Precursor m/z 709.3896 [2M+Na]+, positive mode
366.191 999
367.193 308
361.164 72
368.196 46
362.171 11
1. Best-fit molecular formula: C18H25N5O2
2. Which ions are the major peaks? 366.191 C18H25N5NaO2+
3. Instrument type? Bruker timsTOF Pro 2
4. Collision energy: 20/40/60 eV combined
5. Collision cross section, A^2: 265.4
